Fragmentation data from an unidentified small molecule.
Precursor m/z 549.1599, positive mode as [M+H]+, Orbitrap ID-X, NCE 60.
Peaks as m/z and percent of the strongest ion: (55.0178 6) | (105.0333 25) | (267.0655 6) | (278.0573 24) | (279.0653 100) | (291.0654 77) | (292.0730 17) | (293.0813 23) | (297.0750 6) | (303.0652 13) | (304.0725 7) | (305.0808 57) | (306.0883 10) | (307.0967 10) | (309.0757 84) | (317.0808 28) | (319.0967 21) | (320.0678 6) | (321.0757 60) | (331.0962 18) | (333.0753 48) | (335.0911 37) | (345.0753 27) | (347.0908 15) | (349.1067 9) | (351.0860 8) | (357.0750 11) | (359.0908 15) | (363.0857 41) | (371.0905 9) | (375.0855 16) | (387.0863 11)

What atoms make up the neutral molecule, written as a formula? C26H28O13
Structure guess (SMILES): O=c1cc(-c2ccccc2)oc2c(C3OCC(O)C(O)C3O)c(O)c(C3OC(CO)C(O)C(O)C3O)c(O)c12
What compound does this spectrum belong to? Chrysin 6-C-glucoside 8-C-arabinoside
Genus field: Scutellaria
